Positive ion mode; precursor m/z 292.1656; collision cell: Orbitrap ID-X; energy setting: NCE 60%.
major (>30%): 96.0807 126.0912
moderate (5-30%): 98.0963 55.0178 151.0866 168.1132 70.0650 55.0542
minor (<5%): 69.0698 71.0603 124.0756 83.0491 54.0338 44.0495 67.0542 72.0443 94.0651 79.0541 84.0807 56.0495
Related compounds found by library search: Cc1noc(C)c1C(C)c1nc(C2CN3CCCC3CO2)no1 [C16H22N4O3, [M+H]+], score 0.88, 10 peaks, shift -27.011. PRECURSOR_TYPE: [M+H]+. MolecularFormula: C15H21N3O3. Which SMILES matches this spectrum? C1CC2COC(c3noc(C4CC45CCOC5)n3)CN2C1.
